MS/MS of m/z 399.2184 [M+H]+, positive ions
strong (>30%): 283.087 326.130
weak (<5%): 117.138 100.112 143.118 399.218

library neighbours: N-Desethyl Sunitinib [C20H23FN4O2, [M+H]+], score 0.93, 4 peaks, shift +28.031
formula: C22H27FN4O2
neutral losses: C4H11N (diethylamine) to 326.130
name: Sunitinib
smiles: CCN(CC)CCNC(=O)c1c(C)[nH]c(C=C2C(=O)Nc3ccc(F)cc32)c1C
instrument: Orbitrap ID-X
collision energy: 30% (normalized)
